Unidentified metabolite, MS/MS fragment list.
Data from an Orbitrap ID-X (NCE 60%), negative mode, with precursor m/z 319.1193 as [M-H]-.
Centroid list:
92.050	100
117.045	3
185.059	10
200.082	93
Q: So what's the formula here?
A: C18H16N4O2
Q: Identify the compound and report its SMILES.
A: Cn1nc(-c2cccc(NC(=O)Nc3ccccc3)c2)ccc1=O
